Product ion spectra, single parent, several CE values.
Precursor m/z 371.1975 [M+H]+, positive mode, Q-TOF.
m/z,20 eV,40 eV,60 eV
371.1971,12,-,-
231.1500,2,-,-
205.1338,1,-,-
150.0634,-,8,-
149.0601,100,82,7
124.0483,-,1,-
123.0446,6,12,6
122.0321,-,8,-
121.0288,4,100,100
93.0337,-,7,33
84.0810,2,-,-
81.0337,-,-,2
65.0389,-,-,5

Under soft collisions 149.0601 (C9H9O2+) leads; under hard collisions 121.0288 (C7H5O2+) leads.
Fragment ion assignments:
149.0601 C9H9O2+; 123.0446 C7H7O2+; 121.0288 C7H5O2+; 93.0337 C6H5O+
What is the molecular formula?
C21H26N2O4
Tentative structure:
CCOc1ccc(C(=O)N2CCC(NC(=O)c3cc(C)oc3C)CC2)cc1
